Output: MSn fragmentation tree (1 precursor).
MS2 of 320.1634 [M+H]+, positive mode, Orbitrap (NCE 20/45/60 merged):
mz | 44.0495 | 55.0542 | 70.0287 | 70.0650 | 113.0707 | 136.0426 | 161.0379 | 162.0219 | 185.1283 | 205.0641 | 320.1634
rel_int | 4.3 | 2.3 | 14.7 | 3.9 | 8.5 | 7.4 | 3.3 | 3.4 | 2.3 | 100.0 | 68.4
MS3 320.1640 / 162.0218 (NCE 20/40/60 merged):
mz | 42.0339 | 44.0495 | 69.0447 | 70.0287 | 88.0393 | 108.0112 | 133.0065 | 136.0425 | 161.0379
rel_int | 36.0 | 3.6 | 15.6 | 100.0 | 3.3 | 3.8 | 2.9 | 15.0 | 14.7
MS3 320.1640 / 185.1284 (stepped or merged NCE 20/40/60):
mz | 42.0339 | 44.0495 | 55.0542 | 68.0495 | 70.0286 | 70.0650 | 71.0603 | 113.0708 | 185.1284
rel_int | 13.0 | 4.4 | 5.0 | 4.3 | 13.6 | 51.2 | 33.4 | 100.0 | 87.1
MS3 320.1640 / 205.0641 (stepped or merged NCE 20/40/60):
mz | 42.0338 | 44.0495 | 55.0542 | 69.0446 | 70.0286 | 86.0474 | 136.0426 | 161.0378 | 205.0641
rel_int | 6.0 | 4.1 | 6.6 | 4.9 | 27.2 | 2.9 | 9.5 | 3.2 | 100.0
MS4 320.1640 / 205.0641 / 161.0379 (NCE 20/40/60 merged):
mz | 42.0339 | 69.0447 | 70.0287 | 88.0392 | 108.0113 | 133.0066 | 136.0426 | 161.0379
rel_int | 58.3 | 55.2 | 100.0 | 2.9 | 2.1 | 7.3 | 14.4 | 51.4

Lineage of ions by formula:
C13H26N3O4S+, minus C8H18N2O gives C5H8NO3S+
C13H26N3O4S+, minus C4H9NO2S gives C9H17N2O2+
C13H26N3O4S+, minus C6H13NO gives C7H13N2O3S+, minus C2H4O gives C5H9N2O2S+
Which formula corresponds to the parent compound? C13H25N3O4S. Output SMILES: CC1(C)COCCN1CCNC(=O)N1CCS(=O)(=O)CC1.
